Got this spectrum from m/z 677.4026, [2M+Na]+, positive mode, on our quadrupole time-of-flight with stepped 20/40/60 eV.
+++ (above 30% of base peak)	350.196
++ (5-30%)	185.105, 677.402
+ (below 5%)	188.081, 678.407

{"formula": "C18H25N5O", "precursor_ion": "C36H50N10NaO2+", "fragments": "350.196 C18H25N5NaO+; 185.105 C10H14N2Na+", "smiles": "CN1CCN(C(=O)Nc2cnn(C(C)(C)C)c2)Cc2ccccc21"}
